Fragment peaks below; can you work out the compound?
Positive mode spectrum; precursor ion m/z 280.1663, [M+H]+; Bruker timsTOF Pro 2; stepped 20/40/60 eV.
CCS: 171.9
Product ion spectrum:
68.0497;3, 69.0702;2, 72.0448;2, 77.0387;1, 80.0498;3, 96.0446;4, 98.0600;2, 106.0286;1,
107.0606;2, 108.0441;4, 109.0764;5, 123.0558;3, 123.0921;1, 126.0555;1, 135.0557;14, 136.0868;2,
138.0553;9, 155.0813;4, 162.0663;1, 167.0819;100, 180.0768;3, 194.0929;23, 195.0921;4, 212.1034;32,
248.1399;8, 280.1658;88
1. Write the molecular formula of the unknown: C14H21N3O3
2. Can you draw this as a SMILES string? COC(=O)c1c(C)nn(CC(=O)NC2CCCC2)c1C
